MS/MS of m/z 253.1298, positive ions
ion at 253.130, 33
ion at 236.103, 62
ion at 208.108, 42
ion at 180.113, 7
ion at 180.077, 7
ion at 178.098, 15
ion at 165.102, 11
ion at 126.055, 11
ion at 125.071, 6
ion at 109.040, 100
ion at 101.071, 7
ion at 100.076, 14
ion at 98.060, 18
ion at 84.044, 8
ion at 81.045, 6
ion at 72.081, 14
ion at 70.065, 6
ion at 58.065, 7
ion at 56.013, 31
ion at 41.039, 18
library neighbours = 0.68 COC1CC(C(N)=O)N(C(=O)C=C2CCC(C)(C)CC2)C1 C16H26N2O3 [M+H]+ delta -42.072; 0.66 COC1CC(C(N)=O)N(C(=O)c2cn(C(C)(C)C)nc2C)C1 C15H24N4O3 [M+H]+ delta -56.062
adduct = [M+H]+
formula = C11H16N4O3
precursor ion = C11H17N4O3+
smiles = CC1CN(C(N)=O)CC(c2nc(C3CC3)no2)O1
instrument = Orbitrap ID-X, MSn scans merged into one pseudo-MS2
collision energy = merged NCE 20/30/40/60
